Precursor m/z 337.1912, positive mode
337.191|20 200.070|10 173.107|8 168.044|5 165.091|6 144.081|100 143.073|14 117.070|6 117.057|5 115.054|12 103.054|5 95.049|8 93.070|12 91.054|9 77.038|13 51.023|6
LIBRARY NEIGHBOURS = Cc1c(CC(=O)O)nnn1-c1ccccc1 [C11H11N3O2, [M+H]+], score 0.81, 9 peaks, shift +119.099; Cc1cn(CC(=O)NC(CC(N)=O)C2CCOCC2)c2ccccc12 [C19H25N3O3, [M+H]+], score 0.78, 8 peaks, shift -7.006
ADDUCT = [M+H]+
NEUTRAL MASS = 336.1838
CANDIDATE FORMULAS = C21H24N2O2 (+0.4 ppm), C15H30Cl2N4 (-2.5 ppm), C16H25ClN6 (+3.0 ppm); 15 CHNOPSFCl formulas within 5 ppm
FORMULA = C21H24N2O2
FRAGMENTS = 144.081 C10H10N+, 143.073 C10H9N+, 77.038 C6H5+
CLASS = Alkaloids and derivatives > Ibogan-type alkaloids
NP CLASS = Alkaloids > Tryptophan alkaloids > Iboga type
SMILES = CCC1=CC2CN3CCc4c([nH]c5ccccc45)C(C(=O)OC)(C2)C13
NAME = Catharanthine
MAIN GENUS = Catharanthus
INSTRUMENT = Orbitrap ID-X, MSn scans merged into one pseudo-MS2
COLLISION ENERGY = NCE 20/30/40/60 merged
